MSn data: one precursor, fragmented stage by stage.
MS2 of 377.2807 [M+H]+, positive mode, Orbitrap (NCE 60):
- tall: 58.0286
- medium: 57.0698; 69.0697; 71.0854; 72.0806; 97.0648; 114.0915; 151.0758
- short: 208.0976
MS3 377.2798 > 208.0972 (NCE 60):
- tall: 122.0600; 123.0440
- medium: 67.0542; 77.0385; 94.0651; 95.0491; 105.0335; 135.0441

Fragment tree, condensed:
C22H37N2O3+ -(C11H23N)-> C11H14NO3+
Q: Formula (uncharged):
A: C22H36N2O3
Q: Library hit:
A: N-tert-butyl-2-(2-ethoxy-4-{[(4-methylcyclohexyl)amino]methyl}phenoxy)acetamide
Q: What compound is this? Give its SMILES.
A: CCOc1cc(CNC2CCC(C)CC2)ccc1OCC(=O)NC(C)(C)C
